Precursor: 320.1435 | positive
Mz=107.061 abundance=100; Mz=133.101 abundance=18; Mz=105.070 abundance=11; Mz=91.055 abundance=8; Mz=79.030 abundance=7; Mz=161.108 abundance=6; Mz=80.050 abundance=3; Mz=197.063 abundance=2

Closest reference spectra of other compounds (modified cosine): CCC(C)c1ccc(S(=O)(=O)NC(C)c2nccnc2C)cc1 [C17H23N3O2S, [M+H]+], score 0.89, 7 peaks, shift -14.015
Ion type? [M+H]+
Formula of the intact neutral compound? C16H21N3O2S
What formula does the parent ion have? C16H22N3O2S+
Compound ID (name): 4-tert-butyl-N-[(1R)-1-(pyrazin-2-yl)ethyl]benzene-1-sulfonamide
Candidate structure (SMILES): c1cncc(C(C)NS(=O)(=O)c2ccc(C(C)(C)C)cc2)n1
Instrument: Bruker timsTOF Pro 2
CE: 40 eV
CCS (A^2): 180.6
